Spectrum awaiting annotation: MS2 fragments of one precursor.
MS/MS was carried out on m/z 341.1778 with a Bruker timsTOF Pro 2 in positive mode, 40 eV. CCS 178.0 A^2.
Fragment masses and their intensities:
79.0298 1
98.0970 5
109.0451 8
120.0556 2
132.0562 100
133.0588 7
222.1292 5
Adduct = [M+H]+
Formula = C19H21FN4O
Name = (3S)-3-[(2-fluorophenyl)methoxy]-1-({imidazo[1,2-a]pyrazin-3-yl}methyl)piperidine
Smiles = Fc1ccccc1COC1CCCN(Cc2cnc3cnccn23)C1
